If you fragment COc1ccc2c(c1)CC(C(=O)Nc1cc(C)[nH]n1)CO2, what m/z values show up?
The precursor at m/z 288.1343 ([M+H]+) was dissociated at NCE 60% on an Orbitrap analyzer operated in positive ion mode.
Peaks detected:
79.0539 = 14 C6H7+; 81.0444 = 8 C4H5N2+; 98.0710 = 100 C4H8N3+; 103.0540 = 20 C8H7+; 105.0697 = 36 C8H9+; 107.0489 = 9 C7H7O+; 110.0711 = 10 C5H8N3+; 120.0568 = 7 C8H8O+; 124.0504 = 7 C5H6N3O+; 134.0712 = 26 C7H8N3+; 135.0803 = 31 C9H11O+; 163.0754 = 11 C10H11O2+
